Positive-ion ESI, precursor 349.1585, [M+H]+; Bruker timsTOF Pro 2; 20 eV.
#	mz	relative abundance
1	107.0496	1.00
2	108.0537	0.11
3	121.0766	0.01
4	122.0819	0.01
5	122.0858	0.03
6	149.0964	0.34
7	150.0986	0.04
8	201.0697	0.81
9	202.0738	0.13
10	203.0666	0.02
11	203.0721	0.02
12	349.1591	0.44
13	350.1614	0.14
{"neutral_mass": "348.1508", "formula": "C18H24N2O3S", "name": "N-(5-{[4-(4-hydroxyphenyl)butan-2-yl]amino}-2-methylphenyl)methanesulfonamide", "smiles": "Cc1ccc(NC(C)CCc2ccc(O)cc2)cc1NS(C)(=O)=O"}
